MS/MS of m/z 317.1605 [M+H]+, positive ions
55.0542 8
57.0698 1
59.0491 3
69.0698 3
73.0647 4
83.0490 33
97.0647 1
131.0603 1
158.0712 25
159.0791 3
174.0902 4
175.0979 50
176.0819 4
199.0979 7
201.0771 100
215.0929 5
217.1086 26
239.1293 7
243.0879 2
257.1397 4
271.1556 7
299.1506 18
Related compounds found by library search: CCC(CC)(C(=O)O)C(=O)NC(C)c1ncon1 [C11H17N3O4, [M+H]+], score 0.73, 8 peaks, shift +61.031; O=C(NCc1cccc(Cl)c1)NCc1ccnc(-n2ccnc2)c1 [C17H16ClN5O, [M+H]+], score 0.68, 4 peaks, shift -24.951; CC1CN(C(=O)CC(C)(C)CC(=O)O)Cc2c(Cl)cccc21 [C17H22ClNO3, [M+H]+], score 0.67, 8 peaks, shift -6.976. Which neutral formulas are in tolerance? C16H20N4O3 (-1.0 ppm), C15H28Cl2F2 (-1.2 ppm), C12H24F3N2O2P (+1.5 ppm), C10H21N8O2P (+2.3 ppm), C9H26ClN6O2P (-3.5 ppm); 20 CHNOPSFCl formulas within 5 ppm. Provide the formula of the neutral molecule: C16H20N4O3. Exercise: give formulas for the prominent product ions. 201.0771 C10H9N4O+; 175.0979 C9H11N4+; 83.0490 C5H7O+. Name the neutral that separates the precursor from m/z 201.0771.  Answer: C6H12O2. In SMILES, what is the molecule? Cn1cnnc1-c1cccc(NC(=O)CC(C)(C)CC(=O)O)c1. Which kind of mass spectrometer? Orbitrap ID-X. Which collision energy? 60% (normalized).
